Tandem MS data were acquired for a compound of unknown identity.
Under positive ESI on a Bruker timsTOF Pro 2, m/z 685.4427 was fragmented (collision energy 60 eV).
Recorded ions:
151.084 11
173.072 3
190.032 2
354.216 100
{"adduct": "[2M+Na]+", "neutral_mass": "331.2260", "precursor_ion": "C38H58N6NaO4+", "fragments": "354.216 C19H29N3NaO2+, 151.084 C6H12N2NaO+", "formula": "C19H29N3O2", "rdbe": "7", "groups": "amide; urea; benzene ring; pyrrolidine", "smiles": "CNC(=O)C1CCCN1C(=O)NCC(Cc1ccccc1)C(C)C"}
